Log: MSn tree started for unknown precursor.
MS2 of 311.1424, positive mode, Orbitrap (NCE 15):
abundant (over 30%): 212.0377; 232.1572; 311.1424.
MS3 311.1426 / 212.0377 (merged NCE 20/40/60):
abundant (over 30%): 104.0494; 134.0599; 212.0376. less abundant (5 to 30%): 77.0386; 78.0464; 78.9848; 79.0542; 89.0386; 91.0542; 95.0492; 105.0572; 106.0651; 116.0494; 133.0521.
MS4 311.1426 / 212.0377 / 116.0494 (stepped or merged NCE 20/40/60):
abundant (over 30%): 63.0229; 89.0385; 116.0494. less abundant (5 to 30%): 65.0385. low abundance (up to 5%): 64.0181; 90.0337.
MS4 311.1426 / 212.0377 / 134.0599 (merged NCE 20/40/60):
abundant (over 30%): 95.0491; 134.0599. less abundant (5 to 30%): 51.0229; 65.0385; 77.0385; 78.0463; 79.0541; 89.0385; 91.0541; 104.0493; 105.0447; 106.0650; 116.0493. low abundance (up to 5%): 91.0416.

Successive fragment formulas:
C15H23N2O3S+, minus C6H13N gives C9H10NO3S+, minus CH4O3S gives C8H6N+
C15H23N2O3S+, minus C6H13N gives C9H10NO3S+, minus CH2O2S gives C8H8NO+
{"adduct": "[M+H]+", "formula": "C15H22N2O3S", "smiles": "CC1CCN(C(=O)c2ccccc2N(C)S(C)(=O)=O)CC1"}
